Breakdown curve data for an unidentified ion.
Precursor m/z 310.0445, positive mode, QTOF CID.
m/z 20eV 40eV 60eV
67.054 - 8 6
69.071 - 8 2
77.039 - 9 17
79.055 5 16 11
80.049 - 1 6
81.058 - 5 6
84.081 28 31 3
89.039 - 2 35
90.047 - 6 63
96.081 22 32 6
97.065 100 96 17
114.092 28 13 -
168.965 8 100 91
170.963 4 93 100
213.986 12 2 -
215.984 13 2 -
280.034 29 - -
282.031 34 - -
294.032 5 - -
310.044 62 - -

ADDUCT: [M+H-H2O]+
FRAGMENTS: 280.034 C13H15BrNO+, 213.986 C8H9BrNO+, 168.965 C7H6Br+, 114.092 C6H12NO+, 97.065 C6H9O+, 96.081 C6H10N+, 90.047 C7H6+, 89.039 C7H5+
FORMULA: C14H18BrNO3
SMILES: O=C(Cc1ccc(Br)cc1)NCC1(O)CCOCC1
